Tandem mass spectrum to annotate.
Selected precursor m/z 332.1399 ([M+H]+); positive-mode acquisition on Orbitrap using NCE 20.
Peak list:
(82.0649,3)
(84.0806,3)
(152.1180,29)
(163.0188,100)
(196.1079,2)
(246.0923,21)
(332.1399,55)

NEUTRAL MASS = 331.1332
FRAGMENTS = 246.0923 C14H13FNO2+; 163.0188 C9H4FO2+; 152.1180 C8H14N3+; 84.0806 C5H10N+; 82.0649 C5H8N+
DIAGNOSTIC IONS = 84.0806 = tetrahydropyridinium (piperidine type)
FORMULA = C17H18FN3O3
RDBE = 10
GROUPS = amide, urea, benzene ring, piperidine, furan, aryl fluoride
SMILES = O=C(c1cc(F)cc2ccoc12)N1CCC(N2CCNC2=O)CC1
